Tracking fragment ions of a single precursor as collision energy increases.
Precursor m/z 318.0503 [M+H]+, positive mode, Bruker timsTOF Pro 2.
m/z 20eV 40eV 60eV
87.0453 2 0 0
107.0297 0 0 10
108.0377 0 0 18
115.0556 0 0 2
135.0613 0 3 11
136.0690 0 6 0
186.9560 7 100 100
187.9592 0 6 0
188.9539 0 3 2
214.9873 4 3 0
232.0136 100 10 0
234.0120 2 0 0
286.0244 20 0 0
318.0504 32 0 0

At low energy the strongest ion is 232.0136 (C9H12BrFN+), but at high energy 186.9560 (C7H5BrF+) outgrows it.
{"formula": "C13H17BrFNO2", "smiles": "COCCC(=O)NCCCc1ccc(Br)cc1F"}
